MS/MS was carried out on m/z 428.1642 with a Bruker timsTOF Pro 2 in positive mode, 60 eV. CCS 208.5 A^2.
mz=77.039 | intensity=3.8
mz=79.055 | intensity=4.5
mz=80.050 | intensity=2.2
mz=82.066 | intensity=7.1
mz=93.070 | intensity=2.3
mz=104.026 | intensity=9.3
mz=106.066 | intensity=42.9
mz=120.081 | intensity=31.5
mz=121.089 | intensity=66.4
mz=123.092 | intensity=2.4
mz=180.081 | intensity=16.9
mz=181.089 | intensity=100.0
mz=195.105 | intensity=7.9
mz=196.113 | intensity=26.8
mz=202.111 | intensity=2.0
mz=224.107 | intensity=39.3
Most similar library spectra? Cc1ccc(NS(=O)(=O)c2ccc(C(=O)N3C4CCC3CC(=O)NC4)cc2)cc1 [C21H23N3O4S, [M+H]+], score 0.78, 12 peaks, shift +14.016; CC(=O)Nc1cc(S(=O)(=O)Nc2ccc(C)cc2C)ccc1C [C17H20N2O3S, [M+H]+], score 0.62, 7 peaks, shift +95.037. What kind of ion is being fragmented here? [M+H]+. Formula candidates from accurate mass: C22H25N3O4S (+0.8 ppm), C15H31ClN5O3PS (-1.1 ppm), C18H24F2N5O3P (-3.7 ppm), C12H20F3N9O5 (+7.0 ppm); 167 CHNOPSFCl formulas within 10 ppm. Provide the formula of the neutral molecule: C22H25N3O4S. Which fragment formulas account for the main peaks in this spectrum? 180.081 C13H10N+; 121.089 C8H11N+; 120.081 C8H10N+; 106.066 C7H8N+; 82.066 C5H8N+. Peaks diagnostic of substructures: 77.039 = phenyl. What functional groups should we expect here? amide, lactam, aniline nitrogen, sulfonamide, benzene ring, pyrrolidine. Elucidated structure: Cc1ccc(NS(=O)(=O)c2ccc(C(=O)N3C4CCC3CC(=O)NC4)cc2)cc1C.
